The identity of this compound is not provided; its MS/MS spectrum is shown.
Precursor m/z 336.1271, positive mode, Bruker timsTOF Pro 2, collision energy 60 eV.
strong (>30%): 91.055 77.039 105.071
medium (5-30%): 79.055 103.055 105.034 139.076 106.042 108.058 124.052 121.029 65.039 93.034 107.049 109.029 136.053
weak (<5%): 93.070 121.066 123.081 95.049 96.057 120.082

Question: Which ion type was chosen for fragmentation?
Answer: [M+H]+
Question: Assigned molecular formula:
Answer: C17H21NO4S
Question: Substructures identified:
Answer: methoxy, sulfonamide, benzene ring
Question: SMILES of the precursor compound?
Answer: COc1cc(S(=O)(=O)NCCc2ccccc2)c(OC)cc1C
Question: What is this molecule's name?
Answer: 2,5-dimethoxy-4-methyl-N-(2-phenylethyl)benzene-1-sulfonamide
